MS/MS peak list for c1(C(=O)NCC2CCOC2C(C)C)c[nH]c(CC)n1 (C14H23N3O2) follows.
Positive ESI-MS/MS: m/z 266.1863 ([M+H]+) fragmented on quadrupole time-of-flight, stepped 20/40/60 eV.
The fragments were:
Abundant [over 30%] | 123.0561 [C6H7N2O+], 266.1866 [C14H24N3O2+]
Less abundant [5 to 30%] | 95.0609 [C5H7N2+], 109.1018 [C8H13+], 140.0824 [C6H10N3O+], 152.0828 [C7H10N3O+]
Low abundance [up to 5%] | 126.1286 [C8H16N+], 141.0667, 144.1392 [C8H18NO+], 248.1762 [C14H22N3O+]
CCS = 169.3
